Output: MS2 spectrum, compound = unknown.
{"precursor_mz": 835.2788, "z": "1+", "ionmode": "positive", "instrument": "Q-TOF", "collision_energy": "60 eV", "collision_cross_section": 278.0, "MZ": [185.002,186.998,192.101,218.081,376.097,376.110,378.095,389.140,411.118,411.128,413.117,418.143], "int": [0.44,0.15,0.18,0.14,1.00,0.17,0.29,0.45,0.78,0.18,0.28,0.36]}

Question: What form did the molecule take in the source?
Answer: [2M+H]+
Question: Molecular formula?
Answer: C22H24ClNO5
Question: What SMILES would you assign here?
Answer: COC(=O)c1cccc2c1CCCN2C(=O)c1cc(Cl)c(OC(C)C)c(OC)c1
Question: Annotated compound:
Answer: methyl 1-[3-chloro-5-methoxy-4-(propan-2-yloxy)benzoyl]-1,2,3,4-tetrahydroquinoline-5-carboxylate
